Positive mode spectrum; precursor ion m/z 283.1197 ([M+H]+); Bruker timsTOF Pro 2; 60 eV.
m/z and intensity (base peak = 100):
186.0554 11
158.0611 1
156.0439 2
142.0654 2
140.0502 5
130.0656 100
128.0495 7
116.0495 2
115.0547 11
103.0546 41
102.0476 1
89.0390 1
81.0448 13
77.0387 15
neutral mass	282.1117
fragments	186.0554 C11H8NO2+; 140.0502 C10H6N+; 130.0656 C9H8N+; 128.0495 C9H6N+; 81.0448 C4H5N2+; 77.0387 C6H5+
formula	C15H14N4O2
groups	amide; phenol; benzene ring; pyridine; imidazole
smiles	Cc1c(C(=O)NCc2ncc[nH]2)c(O)nc2ccccc12
